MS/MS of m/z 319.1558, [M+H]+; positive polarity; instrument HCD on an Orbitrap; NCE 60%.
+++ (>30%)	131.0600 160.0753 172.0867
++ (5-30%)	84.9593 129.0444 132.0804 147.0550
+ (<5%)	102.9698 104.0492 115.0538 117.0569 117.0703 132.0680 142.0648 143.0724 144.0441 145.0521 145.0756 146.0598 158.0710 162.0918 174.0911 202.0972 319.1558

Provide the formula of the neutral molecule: C19H18N4O
Connectivity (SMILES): O=c1cccc2n1CC1CC2CN(c2cnc3ccccc3n2)C1
